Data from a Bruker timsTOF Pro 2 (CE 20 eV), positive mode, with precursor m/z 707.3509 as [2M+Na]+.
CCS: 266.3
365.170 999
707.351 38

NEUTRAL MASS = 342.1804
FORMULA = C17H22N6O2
